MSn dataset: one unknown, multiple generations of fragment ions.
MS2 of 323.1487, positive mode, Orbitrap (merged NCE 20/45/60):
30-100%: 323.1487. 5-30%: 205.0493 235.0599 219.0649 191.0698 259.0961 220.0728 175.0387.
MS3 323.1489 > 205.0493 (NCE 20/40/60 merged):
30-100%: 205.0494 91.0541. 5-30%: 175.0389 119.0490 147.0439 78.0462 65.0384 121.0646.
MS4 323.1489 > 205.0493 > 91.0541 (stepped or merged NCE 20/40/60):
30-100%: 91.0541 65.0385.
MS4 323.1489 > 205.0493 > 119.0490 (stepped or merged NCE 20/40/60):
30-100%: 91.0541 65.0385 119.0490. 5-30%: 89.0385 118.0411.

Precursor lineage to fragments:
C17H23O6+ -(C6H14O2)-> C11H9O4+
ADDUCT: [M+H]+
FORMULA: C17H22O6
NP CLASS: Shikimates and Phenylpropanoids; Coumarins
NAME: 6-[(2S)-2-hydroxy-3-methoxy-3-methylbutyl]-5,7-dimethoxychromen-2-one
SMILES: c1cc(=O)oc2cc(OC)c(CC(O)C(C)(C)OC)c(OC)c12
REPORTED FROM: Toddalia asiatica
